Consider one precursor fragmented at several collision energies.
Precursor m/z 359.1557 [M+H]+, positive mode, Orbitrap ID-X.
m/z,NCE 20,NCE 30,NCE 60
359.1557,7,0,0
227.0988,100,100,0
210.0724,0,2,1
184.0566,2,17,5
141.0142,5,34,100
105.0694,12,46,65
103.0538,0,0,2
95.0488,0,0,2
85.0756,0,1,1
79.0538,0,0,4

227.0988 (C11H13F2N2O+) rules the low-energy spectrum, and 141.0142 (C7H3F2O+) rules the high-energy one.
Which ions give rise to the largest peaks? 227.0988 C11H13F2N2O+, 184.0566 C9H8F2NO+, 141.0142 C7H3F2O+, 105.0694 C8H9+. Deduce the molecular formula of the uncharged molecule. C20H20F2N2O2. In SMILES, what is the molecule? C(C(=O)N1CCN(C(=O)c2ccc(F)cc2F)CC1)c1ccc(C)cc1.
